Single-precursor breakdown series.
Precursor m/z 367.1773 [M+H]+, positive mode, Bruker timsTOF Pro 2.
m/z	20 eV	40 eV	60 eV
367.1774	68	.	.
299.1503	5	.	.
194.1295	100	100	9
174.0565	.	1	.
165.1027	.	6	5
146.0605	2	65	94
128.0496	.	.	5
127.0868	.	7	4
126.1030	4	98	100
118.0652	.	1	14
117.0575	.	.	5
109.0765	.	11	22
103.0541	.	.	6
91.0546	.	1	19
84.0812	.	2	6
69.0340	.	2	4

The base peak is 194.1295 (C10H16N3O+) when the collision energy is low and 126.1030 (C6H12N3+) when it is high.
Question: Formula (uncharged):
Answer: C20H22N4O3
Question: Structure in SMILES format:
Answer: O=C1Cc2ccc(CC(=O)N3CCCC(c4noc(C5CC5)n4)C3)cc2N1
